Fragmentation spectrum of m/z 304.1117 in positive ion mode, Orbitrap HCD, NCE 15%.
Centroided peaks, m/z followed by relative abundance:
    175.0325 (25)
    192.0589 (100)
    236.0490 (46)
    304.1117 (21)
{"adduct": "[M+H]+", "formula": "C15H17N3O2S", "fragments": "236.0490 C10H10N3O2S+, 192.0589 C9H10N3S+, 175.0325 C9H7N2S+", "smiles": "O=C(NCc1nccnc1-c1ccsc1)OC1CCCC1"}
